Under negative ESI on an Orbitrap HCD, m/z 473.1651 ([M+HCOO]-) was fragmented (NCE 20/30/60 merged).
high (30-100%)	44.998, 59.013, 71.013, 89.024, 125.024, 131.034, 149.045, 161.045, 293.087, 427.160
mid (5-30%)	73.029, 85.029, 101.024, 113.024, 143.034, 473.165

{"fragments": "293.087 C11H17O9-, 89.024 C3H5O3-, 44.998 CHO2-", "diagnostic_ions": "113.024 = hexuronic-acid or hexose ring fragment, 59.013 = acetate or sugar cross-ring ion", "formula": "C20H28O10", "rdbe": "7", "groups": "alcohol, glycoside, benzene ring", "name": "Rosarin", "smiles": "c1cccc(C=CCOC2OC(COC3OC(CO)C(O)C3O)C(O)C(O)C2O)c1", "main_genus": "Rhodiola"}
